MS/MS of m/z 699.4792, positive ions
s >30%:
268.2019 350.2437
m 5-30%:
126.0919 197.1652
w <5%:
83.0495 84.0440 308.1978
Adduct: [2M+H]+
Neutral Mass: 349.2365
Formula: C19H31N3O3
Groups: amide, lactam, piperidine
Smiles: C1(N(C)C(=O)C2CC2C)CCCN(C(=O)C2CCC(=O)N2C(C)C)C1
Instrument: Bruker timsTOF Pro 2
Collision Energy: stepped 20/40/60 eV
Ccs: 289.6
